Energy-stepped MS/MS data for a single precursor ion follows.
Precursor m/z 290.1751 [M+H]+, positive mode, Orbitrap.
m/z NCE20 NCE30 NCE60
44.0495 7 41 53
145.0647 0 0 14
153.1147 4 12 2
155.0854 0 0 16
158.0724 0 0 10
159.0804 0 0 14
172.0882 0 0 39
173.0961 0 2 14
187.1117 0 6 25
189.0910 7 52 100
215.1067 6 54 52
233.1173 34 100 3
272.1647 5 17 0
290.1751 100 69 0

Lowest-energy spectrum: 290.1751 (C17H24NO3+) on top. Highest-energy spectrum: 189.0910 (C12H13O2+) on top.
formula	C17H23NO3
name	Lycoramine
smiles	COc1ccc2c3c1OC1CC(O)CCC31CCN(C)C2
main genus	Lycoris
